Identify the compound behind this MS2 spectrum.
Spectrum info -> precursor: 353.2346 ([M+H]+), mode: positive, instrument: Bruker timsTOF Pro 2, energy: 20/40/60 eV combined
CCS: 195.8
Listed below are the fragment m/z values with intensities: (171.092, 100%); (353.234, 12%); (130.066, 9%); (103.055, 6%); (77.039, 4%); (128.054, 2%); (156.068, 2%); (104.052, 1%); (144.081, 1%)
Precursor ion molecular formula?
C21H29N4O+
Motif-indicating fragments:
77.039 = phenyl
Elemental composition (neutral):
C21H28N4O
Which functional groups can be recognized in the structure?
amide, tertiary amine, benzene ring, piperidine, pyrazole
SMILES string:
Cc1nn(-c2ccccc2)cc1CN1CCCC(C(=O)NCC2CC2)C1
